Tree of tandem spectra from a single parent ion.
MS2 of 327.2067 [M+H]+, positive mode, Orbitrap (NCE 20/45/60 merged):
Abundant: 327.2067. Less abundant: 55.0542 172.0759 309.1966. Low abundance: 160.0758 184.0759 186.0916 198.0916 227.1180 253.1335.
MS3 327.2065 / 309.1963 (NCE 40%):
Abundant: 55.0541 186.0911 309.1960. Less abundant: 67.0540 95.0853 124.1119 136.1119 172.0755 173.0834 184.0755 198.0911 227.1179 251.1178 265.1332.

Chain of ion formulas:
C20H27N2O2+, minus H2O gives C20H25N2O+
Formula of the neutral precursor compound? C20H26N2O2
Chemical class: Alkaloids and derivatives / Cinchona alkaloids
Give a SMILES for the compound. CCC1CN2CCC1CC2C(O)c1ccnc2ccc(OC)cc12
Source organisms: Cinchona calisaya, Cinchona pubescens
